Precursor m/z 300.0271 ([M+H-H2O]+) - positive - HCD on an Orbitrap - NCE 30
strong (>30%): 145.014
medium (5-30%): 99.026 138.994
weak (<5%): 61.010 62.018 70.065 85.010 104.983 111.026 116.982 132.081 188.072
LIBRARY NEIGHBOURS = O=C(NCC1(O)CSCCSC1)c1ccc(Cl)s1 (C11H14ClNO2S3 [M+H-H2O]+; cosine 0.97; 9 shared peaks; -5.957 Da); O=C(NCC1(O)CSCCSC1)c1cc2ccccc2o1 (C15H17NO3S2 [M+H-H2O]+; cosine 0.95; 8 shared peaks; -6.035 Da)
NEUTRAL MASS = 317.0311
FORMULA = C13H16ClNO2S2
SMILES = O=C(NCC1(O)CSCCSC1)c1cccc(Cl)c1
